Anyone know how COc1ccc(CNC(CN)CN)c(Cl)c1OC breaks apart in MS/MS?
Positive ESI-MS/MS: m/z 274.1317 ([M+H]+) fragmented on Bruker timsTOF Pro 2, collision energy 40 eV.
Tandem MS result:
107.049,0.419 C7H7O+
135.044,0.171 C8H7O2+
141.010,0.192 C7H6ClO+
142.017,0.118
170.013,0.094
185.037,1.000 C9H10ClO2+
Collision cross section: 160.9
